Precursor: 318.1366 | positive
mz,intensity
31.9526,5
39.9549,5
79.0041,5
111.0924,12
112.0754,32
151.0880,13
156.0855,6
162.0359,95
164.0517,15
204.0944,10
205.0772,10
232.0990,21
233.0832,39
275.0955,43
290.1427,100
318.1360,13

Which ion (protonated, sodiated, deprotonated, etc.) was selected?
[M+H]+
What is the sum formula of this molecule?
C15H16FN5O2
Groups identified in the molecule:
amide, lactam, benzene ring, piperazine, aryl fluoride
Inferred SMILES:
CC1(C)C(=O)NCCN1C(=O)c1cn(-c2ccc(F)cc2)nn1
Instrument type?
Bruker timsTOF Pro 2
Which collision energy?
20 eV
CCS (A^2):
279.1
